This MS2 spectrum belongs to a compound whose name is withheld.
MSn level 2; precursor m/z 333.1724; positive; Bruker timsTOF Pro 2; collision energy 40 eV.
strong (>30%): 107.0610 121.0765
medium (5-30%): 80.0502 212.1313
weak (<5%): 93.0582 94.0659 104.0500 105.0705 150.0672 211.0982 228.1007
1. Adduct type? [M+H]+
2. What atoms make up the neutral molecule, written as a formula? C20H20N4O
3. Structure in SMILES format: Cc1cnc(C(=O)N(CCc2ccccc2)Cc2ccncc2)cn1
